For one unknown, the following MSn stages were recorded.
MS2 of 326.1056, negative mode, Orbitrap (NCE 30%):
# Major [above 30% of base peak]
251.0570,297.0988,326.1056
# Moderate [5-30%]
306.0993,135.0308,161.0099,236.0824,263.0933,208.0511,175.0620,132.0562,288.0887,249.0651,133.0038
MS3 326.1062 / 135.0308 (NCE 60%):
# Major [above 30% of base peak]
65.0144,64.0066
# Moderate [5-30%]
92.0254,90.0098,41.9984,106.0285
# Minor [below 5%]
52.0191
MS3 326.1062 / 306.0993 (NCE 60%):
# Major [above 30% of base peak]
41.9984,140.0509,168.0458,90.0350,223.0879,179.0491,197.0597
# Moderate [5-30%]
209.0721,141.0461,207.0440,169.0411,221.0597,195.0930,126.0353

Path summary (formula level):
C16H13FN5O2-, minus C11H10FNO gives C5H3N4O-
C16H13FN5O2-, minus FH gives C16H12N5O2-
{"adduct": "[M-H]-", "formula": "C16H14FN5O2", "smiles": "O=C(c1[nH]nc2c(=O)[nH]cnc12)N(Cc1ccccc1F)C1CC1"}
